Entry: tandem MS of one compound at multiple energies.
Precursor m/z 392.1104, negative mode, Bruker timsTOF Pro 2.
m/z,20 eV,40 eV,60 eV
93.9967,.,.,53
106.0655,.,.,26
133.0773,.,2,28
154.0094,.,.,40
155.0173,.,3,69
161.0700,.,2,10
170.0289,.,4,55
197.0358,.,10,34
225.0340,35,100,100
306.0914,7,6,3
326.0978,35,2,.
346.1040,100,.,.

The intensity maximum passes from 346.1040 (C14H18F2N3O3S-) at low energy to 225.0340 (C9H9N2O3S-) at high energy.
ADDUCT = [M+HCOO]-
FRAGMENTS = 346.1040 C14H18F2N3O3S-; 326.0978 C14H17FN3O3S-; 225.0340 C9H9N2O3S-; 155.0173 C7H7O2S-; 133.0773 C8H9N2-; 106.0655 C7H8N-; 93.9967 CH4NO2S-
FORMULA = C14H19F2N3O3S
SMILES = CNS(=O)(=O)c1cccc(CNC(=O)N2CCCC2C(F)F)c1
